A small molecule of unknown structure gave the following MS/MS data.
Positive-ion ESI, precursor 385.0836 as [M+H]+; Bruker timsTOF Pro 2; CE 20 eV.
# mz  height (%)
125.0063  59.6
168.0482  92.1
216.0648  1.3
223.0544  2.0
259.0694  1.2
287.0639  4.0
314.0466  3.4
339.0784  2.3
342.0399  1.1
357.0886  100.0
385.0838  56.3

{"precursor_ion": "C17H16F3N2O3S+", "neutral_losses": "CO (carbon monoxide) to 357.0886", "formula": "C17H15F3N2O3S", "smiles": "Cc1ccc(C(=O)N2CCNC(=O)C2c2ccc(OC(F)(F)F)cc2)s1", "name": "4-(5-methylthiophene-2-carbonyl)-3-[4-(trifluoromethoxy)phenyl]piperazin-2-one"}
